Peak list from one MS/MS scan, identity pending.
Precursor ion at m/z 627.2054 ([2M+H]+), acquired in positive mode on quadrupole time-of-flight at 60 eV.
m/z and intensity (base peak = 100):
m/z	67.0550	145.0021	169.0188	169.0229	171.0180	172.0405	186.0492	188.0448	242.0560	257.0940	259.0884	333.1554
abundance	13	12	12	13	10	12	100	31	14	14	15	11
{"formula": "C14H17ClFN3O2", "groups": "amide, urea, benzene ring, aryl fluoride, aryl chloride", "smiles": "O=C(NC)NCCC(=O)NC1CC1c1ccc(Cl)c(F)c1"}
